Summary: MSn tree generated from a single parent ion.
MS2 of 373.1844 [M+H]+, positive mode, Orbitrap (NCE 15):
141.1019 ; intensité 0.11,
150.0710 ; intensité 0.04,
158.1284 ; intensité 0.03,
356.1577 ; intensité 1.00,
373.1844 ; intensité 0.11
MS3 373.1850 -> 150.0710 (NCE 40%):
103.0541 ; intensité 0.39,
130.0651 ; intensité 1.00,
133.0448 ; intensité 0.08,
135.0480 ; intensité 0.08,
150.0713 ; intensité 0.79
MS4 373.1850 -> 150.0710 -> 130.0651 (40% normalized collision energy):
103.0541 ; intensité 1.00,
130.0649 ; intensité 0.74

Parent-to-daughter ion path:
C17H24F3N4O2+ -(C8H15F2N3O2)-> C9H9FN+ -(FH)-> C9H8N+
Which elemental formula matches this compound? C17H23F3N4O2. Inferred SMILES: C1CC(CNC(N)=O)CN(C(=O)NCCc2ccccc2C(F)(F)F)C1.
